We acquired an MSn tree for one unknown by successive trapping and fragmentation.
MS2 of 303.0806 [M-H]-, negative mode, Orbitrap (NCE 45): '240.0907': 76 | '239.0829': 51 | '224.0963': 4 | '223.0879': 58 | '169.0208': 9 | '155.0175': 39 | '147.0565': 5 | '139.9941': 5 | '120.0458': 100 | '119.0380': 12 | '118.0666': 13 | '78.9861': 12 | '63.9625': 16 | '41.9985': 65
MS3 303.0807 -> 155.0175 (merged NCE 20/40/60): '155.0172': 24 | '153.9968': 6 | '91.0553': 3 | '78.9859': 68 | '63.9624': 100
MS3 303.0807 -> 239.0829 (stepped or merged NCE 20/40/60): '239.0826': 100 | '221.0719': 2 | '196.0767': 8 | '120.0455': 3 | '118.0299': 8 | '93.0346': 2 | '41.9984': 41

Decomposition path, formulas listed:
C15H15N2O3S- -(C8H8N2O)-> C7H7O2S-
What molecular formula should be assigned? C15H16N2O3S
Structure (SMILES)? CS(=O)(=O)c1ccc(NCc2ccc(C(N)=O)cc2)cc1
